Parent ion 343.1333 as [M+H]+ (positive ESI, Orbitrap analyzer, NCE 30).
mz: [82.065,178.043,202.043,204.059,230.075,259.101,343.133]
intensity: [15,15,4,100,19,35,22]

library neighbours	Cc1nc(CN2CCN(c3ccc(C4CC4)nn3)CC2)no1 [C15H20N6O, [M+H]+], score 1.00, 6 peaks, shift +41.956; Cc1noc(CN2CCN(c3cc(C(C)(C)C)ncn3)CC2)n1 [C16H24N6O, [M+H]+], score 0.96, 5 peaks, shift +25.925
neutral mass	342.1263
candidate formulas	C16H18N6OS (-0.8 ppm), C13H25ClFN2O3P (-4.4 ppm), C13H24FO7P (+4.8 ppm); 39 CHNOPSFCl formulas within 5 ppm
formula	C16H18N6OS
precursor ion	C16H19N6OS+
fragments	259.101 C13H15N4S+, 230.075 C12H12N3S+, 204.059 C10H10N3S+
smiles	Cc1nc(CN2CCN(c3ccc(-c4cccs4)nn3)CC2)no1
